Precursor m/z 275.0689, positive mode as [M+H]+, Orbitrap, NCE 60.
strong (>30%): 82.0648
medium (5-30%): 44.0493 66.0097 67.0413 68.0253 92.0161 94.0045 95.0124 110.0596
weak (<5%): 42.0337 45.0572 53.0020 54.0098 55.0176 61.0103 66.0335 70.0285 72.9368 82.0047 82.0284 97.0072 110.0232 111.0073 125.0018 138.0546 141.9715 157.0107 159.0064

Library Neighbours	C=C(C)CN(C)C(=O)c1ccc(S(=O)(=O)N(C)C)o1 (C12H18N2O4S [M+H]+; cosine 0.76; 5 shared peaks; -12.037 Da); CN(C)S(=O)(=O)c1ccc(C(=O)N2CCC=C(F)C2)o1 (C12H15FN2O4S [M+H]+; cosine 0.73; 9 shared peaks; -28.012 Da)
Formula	C10H14N2O5S
Precursor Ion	C10H15N2O5S+
Fragments	110.0596 C6H8NO+; 95.0124 C5H3O2+; 44.0493 C2H6N+
Smiles	CN(C)S(=O)(=O)c1ccc(C(=O)N2CC(O)C2)o1
